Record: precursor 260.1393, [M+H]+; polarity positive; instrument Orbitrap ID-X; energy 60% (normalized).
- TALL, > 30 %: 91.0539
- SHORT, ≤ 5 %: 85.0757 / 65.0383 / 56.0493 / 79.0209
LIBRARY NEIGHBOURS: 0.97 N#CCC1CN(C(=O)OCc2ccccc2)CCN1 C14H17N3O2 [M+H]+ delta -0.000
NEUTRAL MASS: 259.1321
FORMULA: C14H17N3O2
FRAGMENTS: 91.0539 C7H7+
DIAGNOSTIC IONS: 91.0539 = benzyl/tropylium
SMILES: N#CCC1CNCCN1C(=O)OCc1ccccc1
